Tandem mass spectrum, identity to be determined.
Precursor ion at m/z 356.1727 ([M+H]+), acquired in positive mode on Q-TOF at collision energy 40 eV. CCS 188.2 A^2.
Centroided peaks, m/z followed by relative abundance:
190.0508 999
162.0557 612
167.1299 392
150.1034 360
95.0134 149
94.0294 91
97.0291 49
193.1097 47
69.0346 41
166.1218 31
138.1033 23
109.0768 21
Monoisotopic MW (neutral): 355.1644. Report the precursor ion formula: C18H22N5O3+. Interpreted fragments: 190.0508 C10H8NO3+; 167.1299 C8H15N4+; 162.0557 C9H8NO2+. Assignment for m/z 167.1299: C8H15N4+. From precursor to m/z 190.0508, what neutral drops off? C8H14N4. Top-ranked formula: C18H21N5O3. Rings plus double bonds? 11. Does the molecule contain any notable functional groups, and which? amide; aniline nitrogen; furan; pyrimidine. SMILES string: Cc1cc(CNC(=O)Cc2nc(-c3ccco3)oc2C)nc(N(C)C)n1. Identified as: N-{[2-(dimethylamino)-6-methylpyrimidin-4-yl]methyl}-2-[2-(furan-2-yl)-5-methyl-1,3-oxazol-4-yl]acetamide.
